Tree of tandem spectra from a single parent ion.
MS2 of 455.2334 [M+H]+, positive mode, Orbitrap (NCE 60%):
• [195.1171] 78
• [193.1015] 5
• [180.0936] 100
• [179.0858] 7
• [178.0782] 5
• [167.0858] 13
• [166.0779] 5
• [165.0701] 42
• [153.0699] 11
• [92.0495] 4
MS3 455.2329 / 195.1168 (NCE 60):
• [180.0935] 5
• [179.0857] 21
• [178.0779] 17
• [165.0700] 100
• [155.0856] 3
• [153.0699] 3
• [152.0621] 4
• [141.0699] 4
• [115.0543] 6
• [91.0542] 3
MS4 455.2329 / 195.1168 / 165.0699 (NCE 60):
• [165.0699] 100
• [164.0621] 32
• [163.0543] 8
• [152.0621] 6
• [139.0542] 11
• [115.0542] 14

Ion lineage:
C29H31N2O3+, minus C14H16N2O3 gives C15H15+, minus C2H6 gives C13H9+
Candidate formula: C29H30N2O3
Output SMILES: c1(C(NC(=O)Cc2ccc(OCc3c(C)noc3C)cc2)c2ccccc2)ccc(C)cc1C
